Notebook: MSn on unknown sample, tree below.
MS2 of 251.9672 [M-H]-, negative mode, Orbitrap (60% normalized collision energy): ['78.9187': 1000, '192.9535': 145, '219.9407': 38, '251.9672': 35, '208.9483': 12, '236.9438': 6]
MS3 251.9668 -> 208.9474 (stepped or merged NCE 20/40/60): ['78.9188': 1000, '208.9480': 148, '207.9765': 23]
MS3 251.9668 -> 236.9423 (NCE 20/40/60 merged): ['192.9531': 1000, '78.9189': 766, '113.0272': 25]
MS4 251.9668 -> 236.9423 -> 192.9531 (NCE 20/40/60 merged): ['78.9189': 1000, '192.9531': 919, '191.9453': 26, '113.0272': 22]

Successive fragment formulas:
C10H7BrNO2- -(C2H3O)-> C8H4BrNO-
C10H7BrNO2- -(CH3)-> C9H4BrNO2- -(CO2)-> C8H4BrN-
- Formula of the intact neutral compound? C10H8BrNO2
- SMILES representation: c1(Br)ccc2[nH]cc(C(=O)OC)c2c1
